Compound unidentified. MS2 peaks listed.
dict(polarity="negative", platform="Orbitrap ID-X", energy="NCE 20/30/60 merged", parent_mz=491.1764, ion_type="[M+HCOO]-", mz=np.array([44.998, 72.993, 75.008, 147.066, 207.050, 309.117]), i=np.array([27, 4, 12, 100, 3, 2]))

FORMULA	C20H30O11
SMILES	CCC(C)(O)C(O)C(=O)OCc1ccc(OC2OC(CO)C(O)C(O)C2O)c(OC)c1
